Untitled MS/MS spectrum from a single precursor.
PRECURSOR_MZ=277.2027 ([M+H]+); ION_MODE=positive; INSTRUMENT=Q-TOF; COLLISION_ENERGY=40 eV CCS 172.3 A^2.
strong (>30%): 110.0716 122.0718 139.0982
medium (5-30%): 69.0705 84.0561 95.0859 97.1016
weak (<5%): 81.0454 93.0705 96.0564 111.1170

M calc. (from [M+H]+): 277.2027 - 1.0073 = 276.1954 Da
Filtering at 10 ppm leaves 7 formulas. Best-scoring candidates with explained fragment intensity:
C15H24N4O +1.5 ppm, 100%
C12H25FN4O2 -2.6 ppm, 19%
C13H29N2O2P -4.5 ppm, 97%
C14H29ClN2O -5.1 ppm, 31%
C8H21FN10 +7.1 ppm, 79%
The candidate C15H24N4O wins on explained fragment intensity; error +1.5 ppm, RDBE 6.
Consistent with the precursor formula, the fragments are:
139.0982 C6H11N4+, loss of C9H14O
122.0718 C6H8N3+, loss of C9H17NO
110.0716 C5H8N3+, loss of C10H17NO
97.1016 C7H13+, loss of C8H12N4O
96.0564 C4H6N3+, loss of C11H19NO
95.0859 C7H11+, loss of C8H14N4O
93.0705 C7H9+, loss of C8H16N4O
84.0561 C3H6N3+, loss of C12H19NO
69.0705 C5H9+, loss of C10H16N4O
Structural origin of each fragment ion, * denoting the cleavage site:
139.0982 *N1CC(c2n[nH]c(C)n2)C1
122.0718 *CC(C*)c1n[nH]c(C)n1
97.1016 *C1CCCCC1C
96.0564 *C(*)c1n[nH]c(C)n1
Solution: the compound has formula C15H24N4O and SMILES Cc1nc(C2CN(C(=O)CC3CCCCC3C)C2)n[nH]1.
